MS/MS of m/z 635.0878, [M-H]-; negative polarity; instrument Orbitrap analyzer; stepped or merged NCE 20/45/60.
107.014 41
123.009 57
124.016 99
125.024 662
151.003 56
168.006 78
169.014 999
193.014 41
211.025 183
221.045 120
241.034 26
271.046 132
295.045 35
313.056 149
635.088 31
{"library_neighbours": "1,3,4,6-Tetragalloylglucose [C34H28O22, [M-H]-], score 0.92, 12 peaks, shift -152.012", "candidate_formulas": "C41H14F6O (+0.3 ppm), C19H19F3N10O10S (-1.2 ppm), C19H22ClF5N8O7S (+1.6 ppm), C27H24O18 (-1.9 ppm), C33H21F5N2O2S2 (-2.2 ppm); 626 CHNOPSFCl formulas within 5 ppm", "formula": "C27H24O18", "fragments": "313.056 C13H13O9-, 271.046 C11H11O8-, 221.045 C11H9O5-, 211.025 C9H7O6-, 169.014 C7H5O5-, 168.006 C7H4O5-, 125.024 C6H5O3-, 124.016 C6H4O3-", "class": "Phenylpropanoids and polyketides > Tannins", "np_class": "Shikimates and Phenylpropanoids; Phenolic acids (C6-C1); Gallotannins", "name": "1,3,6-Tris-o-(3,4,5-trihydroxybenzoyl)hexopyranose", "smiles": "c1(O)c(O)cc(C(=O)OC2OC(COC(=O)c3cc(O)c(O)c(O)c3)C(O)C(OC(=O)c3cc(O)c(O)c(O)c3)C2O)cc1O", "reported_from": "Euphorbia lunulata, Euphorbia fischeriana, among others"}
